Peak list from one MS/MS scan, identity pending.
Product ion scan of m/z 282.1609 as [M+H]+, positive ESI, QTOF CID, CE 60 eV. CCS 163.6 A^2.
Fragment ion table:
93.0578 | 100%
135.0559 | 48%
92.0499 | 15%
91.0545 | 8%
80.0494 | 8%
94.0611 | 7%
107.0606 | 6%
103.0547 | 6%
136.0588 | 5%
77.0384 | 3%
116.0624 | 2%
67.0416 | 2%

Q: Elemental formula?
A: C17H19N3O
Q: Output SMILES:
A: O=C(NCc1cccnc1)NCC1(c2ccccc2)CC1
